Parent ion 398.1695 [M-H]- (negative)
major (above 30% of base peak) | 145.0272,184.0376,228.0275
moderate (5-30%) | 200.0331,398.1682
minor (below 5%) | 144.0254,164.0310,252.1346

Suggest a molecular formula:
C19H24F3N3O3
Major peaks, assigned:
228.0275 C10H5F3NO2-; 200.0331 C9H5F3NO-; 184.0376 C9H5F3N-; 164.0310 C9H4F2N-; 145.0272 C7H4F3-
SMILES:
O=C(NCC(=O)N1CCC(CN2CCOCC2)C1)c1ccc(C(F)(F)F)cc1
MS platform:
Bruker timsTOF Pro 2
CE:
40 eV
CCS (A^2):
200.9
